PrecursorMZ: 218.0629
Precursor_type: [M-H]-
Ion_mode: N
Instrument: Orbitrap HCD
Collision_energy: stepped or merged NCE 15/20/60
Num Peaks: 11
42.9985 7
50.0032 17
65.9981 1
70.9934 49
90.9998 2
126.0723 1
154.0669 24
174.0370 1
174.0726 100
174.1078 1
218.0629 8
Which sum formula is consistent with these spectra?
C9H11F2NO3
Peak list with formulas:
174.0726 C8H10F2NO-, 154.0669 C8H9FNO-
Substructure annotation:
carboxylic acid
Resolved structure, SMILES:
CC(C)(C)c1nc(C(F)F)c(C(=O)O)o1
